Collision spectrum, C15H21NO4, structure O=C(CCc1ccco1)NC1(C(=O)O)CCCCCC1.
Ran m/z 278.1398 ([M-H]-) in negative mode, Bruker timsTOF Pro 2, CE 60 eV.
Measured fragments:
Dominant [>30%] at m/z 95.051 / 93.034 / 156.104.
Intermediate [5-30%] at m/z 157.114 / 166.121.
Minor [<5%] at m/z 121.027 / 77.040.
CCS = 172.2
